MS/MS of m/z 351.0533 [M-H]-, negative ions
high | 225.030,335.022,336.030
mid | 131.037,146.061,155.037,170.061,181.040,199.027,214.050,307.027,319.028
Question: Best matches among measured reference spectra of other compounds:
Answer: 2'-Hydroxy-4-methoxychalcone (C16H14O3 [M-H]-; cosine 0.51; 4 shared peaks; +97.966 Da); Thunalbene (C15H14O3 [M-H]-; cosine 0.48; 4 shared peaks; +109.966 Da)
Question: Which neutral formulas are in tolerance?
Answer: C19H13ClN2O3 (-2.5 ppm), C9H21O10PS (+3.6 ppm), C16H12F3N2O2P (+4.9 ppm); 73 CHNOPSFCl formulas within 5 ppm
Question: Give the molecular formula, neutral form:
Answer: C19H13ClN2O3
Question: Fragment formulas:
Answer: 336.030 C18H9ClN2O3-; 335.022 C18H8ClN2O3-; 225.030 C12H5N2O3-
Question: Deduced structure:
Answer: Cn1c2c(c3cc(O)ccc31)C(=O)C(Nc1ccc(Cl)cc1)=CC2=O
Question: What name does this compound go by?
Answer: Antifungal agent 1
Question: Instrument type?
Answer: Orbitrap ID-X
Question: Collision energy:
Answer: NCE 60
